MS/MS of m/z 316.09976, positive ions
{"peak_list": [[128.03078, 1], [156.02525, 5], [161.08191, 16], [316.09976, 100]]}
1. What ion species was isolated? [M+H]+
2. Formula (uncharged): C15H11F2N5O
3. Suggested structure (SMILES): O=C(Nc1ccc(F)c(F)c1)c1ccc2nnc(C3CC3)n2n1
4. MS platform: Orbitrap ID-X
5. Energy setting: 20% (normalized)
